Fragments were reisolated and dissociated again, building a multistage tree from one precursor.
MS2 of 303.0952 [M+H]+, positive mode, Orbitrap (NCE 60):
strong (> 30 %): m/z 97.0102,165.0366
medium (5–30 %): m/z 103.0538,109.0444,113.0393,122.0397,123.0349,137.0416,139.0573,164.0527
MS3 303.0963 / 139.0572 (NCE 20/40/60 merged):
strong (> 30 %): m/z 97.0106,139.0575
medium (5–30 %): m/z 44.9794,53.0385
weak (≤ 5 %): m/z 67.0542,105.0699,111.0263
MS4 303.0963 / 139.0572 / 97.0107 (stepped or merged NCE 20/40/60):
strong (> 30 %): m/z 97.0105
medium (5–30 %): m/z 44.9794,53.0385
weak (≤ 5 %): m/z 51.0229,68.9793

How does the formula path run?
C16H16FN2OS+, minus C8H5FN2O gives C8H11S+, minus C3H6 gives C5H5S+
- Which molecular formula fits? C16H15FN2OS
- Inferred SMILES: O=C(NN=Cc1cccc(F)c1)c1csc2c1CCCC2
